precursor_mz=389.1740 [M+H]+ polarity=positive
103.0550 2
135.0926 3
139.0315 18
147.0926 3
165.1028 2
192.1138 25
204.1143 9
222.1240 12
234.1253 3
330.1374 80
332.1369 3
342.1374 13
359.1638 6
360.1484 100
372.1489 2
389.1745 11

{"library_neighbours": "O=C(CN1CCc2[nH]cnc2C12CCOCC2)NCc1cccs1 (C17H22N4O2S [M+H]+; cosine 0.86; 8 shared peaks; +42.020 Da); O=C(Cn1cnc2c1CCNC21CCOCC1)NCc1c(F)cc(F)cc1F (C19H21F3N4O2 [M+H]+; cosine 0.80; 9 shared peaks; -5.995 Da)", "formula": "C20H25ClN4O2", "precursor_ion": "C20H26ClN4O2+", "fragments": "360.1484 C19H23ClN3O2+; 330.1374 C18H21ClN3O+; 192.1138 C10H14N3O+", "smiles": "CC(NC(=O)Cn1cnc2c1CCNC21CCOCC1)c1ccc(Cl)cc1", "name": "N-[1-(4-chlorophenyl)ethyl]-2-{1,5,6,7-tetrahydrospiro[imidazo[4,5-c]pyridine-4,4'-oxan]-1-yl}acetamide", "instrument": "Bruker timsTOF Pro 2", "collision_energy": "40 eV", "ccs": "195.9"}
